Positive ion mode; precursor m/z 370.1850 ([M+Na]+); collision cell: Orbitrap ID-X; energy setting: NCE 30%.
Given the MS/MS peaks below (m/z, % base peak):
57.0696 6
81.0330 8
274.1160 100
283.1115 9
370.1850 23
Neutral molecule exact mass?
347.1957
Determine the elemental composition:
C17H25N5O3
Formula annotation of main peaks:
274.1160 C12H17N3NaO3+; 81.0330 C5H5O+; 57.0696 C4H9+
What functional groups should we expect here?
amide, piperidine, pyrazole
So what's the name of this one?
3-(3,5-DIMETHYL-1H-PYRAZOL-1-YL)-1-{3-[(3-METHYL-1,2,4-OXADIAZOL-5-YL)METHOXY]PIPERIDIN-1-YL}PROPAN-1-ONE
Give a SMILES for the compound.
Cc1cc(C)n(CCC(=O)N2CCCC(OCc3nc(C)no3)C2)n1
